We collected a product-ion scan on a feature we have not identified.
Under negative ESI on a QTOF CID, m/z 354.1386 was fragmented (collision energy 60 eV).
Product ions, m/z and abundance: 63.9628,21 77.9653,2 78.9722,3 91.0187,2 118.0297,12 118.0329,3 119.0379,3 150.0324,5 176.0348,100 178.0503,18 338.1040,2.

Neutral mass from [M-H]-: 354.1386 + 1.0073 = 355.1459 Da.
How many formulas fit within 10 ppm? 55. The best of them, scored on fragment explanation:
C16H23FN3O3P -0.6 ppm, 82%
C17H23ClFN3O2 -1.1 ppm, 82%
C17H25NO5S +1.5 ppm, 95%
C15H27F2NO2S2 +2.1 ppm, 84%
On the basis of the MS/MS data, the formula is C17H25NO5S (+1.5 ppm; 6 rings and double bonds).
MS2 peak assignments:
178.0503 C9H8NO3-, loss of C8H16O2S
176.0348 C9H6NO3-, loss of C8H18O2S
150.0324 C8H6O3-, loss of C9H18NO2S
78.9722 HNO2S-, loss of C17H23O3
63.9628 O2S-, loss of C17H24NO3
Final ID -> COC(=O)c1cc(CNS(=O)(=O)CC2CCCCC2)ccc1OC | C17H25NO5S
